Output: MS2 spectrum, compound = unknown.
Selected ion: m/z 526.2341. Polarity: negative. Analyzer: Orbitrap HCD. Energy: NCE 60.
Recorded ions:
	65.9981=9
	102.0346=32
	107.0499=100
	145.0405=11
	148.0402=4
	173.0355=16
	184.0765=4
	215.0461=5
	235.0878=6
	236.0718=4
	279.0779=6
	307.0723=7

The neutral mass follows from [M-H]- as 526.2341 + 1.0073 = 527.2414 Da.
Even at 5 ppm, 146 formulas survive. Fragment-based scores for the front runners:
C26H34ClN7O3 +0.4 ppm, 100%
C25H34N7O4P +0.7 ppm, 100%
C29H35F2N3O2S -0.8 ppm, 100%
C31H33N3O5 -1.2 ppm, 100%
Equal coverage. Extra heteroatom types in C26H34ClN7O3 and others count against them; C31H33N3O5 stands (-1.2 ppm, RDBE 17).
The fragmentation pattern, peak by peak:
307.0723 C17H11N2O4-, loss of C14H21NO
279.0779 C16H11N2O3-, loss of C15H21NO2
173.0355 C9H5N2O2-, loss of C22H27NO3
145.0405 C8H5N2O-, loss of C23H27NO4
107.0499 C7H7O-, loss of C24H25N3O4
102.0346 C7H4N-, loss of C24H28N2O5
65.9981 C3NO-, loss of C28H32N2O4
Product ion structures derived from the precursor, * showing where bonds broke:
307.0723 *Oc1ccc(C(O)=C2C(=O)C(=O)N(*)C2c2ccncc2)cc1C
107.0499 *OCc1ccccc1
It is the C31H33N3O5 compound drawn as Cc1cc(C(O)=C2C(=O)C(=O)N(CCCN3CCOCC3)C2c2ccncc2)ccc1OCc1ccccc1.
